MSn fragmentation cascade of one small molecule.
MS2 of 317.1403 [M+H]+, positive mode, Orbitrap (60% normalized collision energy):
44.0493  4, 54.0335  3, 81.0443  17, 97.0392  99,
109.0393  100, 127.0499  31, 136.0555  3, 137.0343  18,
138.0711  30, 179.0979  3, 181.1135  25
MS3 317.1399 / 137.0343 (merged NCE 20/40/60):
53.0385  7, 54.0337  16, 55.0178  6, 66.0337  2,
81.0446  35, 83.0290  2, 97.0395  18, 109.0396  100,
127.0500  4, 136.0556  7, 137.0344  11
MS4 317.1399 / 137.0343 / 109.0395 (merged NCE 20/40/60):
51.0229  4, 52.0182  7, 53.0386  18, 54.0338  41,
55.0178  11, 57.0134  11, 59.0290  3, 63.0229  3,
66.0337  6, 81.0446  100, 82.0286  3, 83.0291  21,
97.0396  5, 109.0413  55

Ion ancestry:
C16H18FN4O2+, minus C10H13FN2 gives C6H5N2O2+, minus CO gives C5H5N2O+
formula	C16H17FN4O2
smiles	O=C(Cn1ncccc1=O)N1CCN(c2ccc(F)cc2)CC1
